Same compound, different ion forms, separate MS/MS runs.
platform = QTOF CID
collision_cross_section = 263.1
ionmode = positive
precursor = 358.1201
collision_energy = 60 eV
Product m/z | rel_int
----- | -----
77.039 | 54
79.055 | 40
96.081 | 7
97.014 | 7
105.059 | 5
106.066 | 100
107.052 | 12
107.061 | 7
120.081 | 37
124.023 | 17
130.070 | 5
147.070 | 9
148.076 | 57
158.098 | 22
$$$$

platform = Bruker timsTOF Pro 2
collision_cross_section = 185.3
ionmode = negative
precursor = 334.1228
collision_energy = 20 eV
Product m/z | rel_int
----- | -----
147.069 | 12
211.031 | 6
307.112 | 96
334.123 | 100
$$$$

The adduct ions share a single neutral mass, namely 335.1309 from 358.1201 as [M+Na]+, 335.1301 from 334.1228 as [M-H]-.
Formula: C16H21N3O3S
Product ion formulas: from the [M+Na]+ precursor, 148.076 C9H10NO+, 120.081 C8H10N+, 106.066 C7H8N+, 79.055 C6H7+, 77.039 C6H5+
Structure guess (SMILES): CC(=O)Nc1cc(S(=O)(=O)N(C)C(C)(C#N)C2CC2)ccc1C
Library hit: N-{5-[(1-cyano-1-cyclopropylethyl)(methyl)sulfamoyl]-2-methylphenyl}acetamide
